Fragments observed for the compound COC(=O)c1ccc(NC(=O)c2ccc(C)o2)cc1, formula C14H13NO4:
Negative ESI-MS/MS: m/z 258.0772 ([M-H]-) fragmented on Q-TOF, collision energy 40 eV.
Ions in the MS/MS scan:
81.0350 (999), 82.0666 (29), 120.0216 (53), 135.0340 (77)
CCS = 164.2
